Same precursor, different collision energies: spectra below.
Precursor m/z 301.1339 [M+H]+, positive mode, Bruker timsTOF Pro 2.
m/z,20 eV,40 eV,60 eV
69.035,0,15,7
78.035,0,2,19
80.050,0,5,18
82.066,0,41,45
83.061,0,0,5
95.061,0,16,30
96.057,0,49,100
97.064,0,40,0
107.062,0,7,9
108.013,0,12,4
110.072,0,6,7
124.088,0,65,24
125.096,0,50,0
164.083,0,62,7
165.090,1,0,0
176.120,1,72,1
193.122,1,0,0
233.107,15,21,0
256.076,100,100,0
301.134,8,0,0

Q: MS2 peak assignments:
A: 256.076 C10H14N3O3S+; 233.107 C8H17N4O2S+; 176.120 C10H14N3+; 164.083 C8H10N3O+; 124.088 C6H10N3+; 108.013 C2H6NO2S+; 95.061 C5H7N2+; 82.066 C5H8N+
Q: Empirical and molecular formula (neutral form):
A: C12H20N4O3S
Q: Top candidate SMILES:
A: N(C)(C)S(=O)(=O)N1CCCC(c2noc(C3CC3)n2)C1
Q: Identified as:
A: 3-(5-cyclopropyl-1,2,4-oxadiazol-3-yl)-N,N-dimethylpiperidine-1-sulfonamide
